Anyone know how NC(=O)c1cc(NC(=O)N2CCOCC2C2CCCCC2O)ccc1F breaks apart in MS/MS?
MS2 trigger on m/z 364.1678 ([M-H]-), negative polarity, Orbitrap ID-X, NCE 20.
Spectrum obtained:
large: 41.998, 179.025, 364.167
medium: 153.046
